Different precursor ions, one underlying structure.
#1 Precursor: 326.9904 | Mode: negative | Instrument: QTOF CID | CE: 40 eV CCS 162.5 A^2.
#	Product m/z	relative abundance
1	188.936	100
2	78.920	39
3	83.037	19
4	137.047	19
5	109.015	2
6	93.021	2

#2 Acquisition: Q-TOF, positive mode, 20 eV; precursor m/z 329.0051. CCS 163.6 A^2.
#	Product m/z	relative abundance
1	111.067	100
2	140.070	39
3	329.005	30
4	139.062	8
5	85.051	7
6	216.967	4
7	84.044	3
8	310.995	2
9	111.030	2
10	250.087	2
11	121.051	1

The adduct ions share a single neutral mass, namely 327.9977 from 326.9904 as [M-H]-; 327.9978 from 329.0051 as [M+H]+.
- Which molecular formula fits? C11H10BrFN4O2
- Annotated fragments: from the [M-H]- precursor, 188.936 C6H3BrFO-; 137.047 C5H5N4O-; 83.037 C2H3N4-; 78.920 Br-
- Best-matching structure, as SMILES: CC(Oc1ccc(F)cc1Br)C(=O)Nc1nnc[nH]1
